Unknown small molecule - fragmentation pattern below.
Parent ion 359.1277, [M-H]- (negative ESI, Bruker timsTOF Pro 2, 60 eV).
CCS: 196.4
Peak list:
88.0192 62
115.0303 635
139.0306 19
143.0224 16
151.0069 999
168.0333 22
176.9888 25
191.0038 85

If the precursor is [M-H]-, then M = 359.1277 + 1.0073 = 360.1350 Da.
Of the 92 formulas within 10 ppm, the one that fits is C18H21ClN4O2 (-0.9 ppm, RDBE 10).
So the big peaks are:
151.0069 C7H4ClN2-, loss of C11H16N2O2
115.0303 C7H3N2-, loss of C11H17ClN2O2
88.0192 C6H2N-, loss of C12H18ClN3O2
Product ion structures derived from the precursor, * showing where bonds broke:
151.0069 *Nc1ccc(C#N)c(Cl)c1
115.0303 *Nc1ccc(C#N)c(*)c1
Confirmed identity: N-(3-chloro-4-cyanophenyl)-3-(3-oxo-decahydroquinoxalin-1-yl)propanamide, C18H21ClN4O2, N#Cc1ccc(NC(=O)CCN2CC(=O)NC3CCCCC32)cc1Cl
